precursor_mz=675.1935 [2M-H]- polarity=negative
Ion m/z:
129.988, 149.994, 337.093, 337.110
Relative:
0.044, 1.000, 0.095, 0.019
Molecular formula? C15H16F2N4OS. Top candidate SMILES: O=C(NCC1CCCc2ccccc21)Nc1nnc(C(F)F)s1. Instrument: Bruker timsTOF Pro 2. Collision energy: 60 eV. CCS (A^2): 257.7.
